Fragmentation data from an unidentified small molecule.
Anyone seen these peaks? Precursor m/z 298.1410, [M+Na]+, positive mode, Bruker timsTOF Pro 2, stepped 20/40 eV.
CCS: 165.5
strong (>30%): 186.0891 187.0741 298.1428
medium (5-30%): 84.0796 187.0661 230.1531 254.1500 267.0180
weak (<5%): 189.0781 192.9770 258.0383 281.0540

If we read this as [M+Na]+, the neutral should be 298.1410 - 22.9892 = 275.1518 Da.
A 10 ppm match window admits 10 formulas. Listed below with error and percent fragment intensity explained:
C16H21NO3 -1.3 ppm, 88%
C10H22N5O2P +2.4 ppm, 90%
C9H21N7OS -3.8 ppm, 81%
C12H17N7O +8.4 ppm, 78%
Fragment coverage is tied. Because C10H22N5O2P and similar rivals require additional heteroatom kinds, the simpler C16H21NO3 is chosen (-1.3 ppm; RDBE 7).
Fragment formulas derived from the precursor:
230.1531 C15H20NO+, loss of CHNaO2
189.0781 C11H11NO2+, loss of C5H10NaO
187.0741 C10H12NaO2+, loss of C6H9NO
186.0891 C10H13NNaO+, loss of C6H8O2
84.0796 C5H10N+, loss of C11H11NaO3
Verdict: CC(Cc1ccccc1)C(=O)NC(C)(C(=O)O)C1CC1 (formula C16H21NO3).
